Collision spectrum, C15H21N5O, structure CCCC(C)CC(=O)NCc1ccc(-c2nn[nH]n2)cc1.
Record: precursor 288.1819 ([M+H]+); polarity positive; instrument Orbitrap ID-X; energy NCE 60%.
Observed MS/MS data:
Large (over 30%): 95.049 [C6H7O+] 104.049 [C7H6N+] 116.049 [C8H6N+] 131.060
Medium (5 to 30%): 77.038 [C6H5+] 79.054 [C6H7+] 89.038 [C7H5+] 96.044 [C5H6NO+] 103.054 105.044
Small (up to 5%): 43.054 [C3H7+] 51.023 [C4H3+] 53.038 [C4H5+] 130.122 [C7H16NO+]
